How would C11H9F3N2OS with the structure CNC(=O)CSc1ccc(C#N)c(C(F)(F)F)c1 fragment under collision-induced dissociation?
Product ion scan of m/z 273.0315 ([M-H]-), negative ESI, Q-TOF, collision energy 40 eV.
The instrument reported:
# 30-100%
170.022
# 5-30%
150.016 155.991 175.998 193.988 196.004 201.994 213.995 215.002 216.010
# 0-5%
184.039
CCS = 165.8
